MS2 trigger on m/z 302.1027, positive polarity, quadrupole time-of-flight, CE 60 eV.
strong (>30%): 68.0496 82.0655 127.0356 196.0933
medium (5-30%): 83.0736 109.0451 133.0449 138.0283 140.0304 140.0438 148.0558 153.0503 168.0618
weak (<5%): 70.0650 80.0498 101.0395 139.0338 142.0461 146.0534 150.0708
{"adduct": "[M+H]+", "formula": "C14H17F2NO2S", "smiles": "O=S(=O)(C1CC1)N1CCC(c2c(F)cccc2F)CC1"}
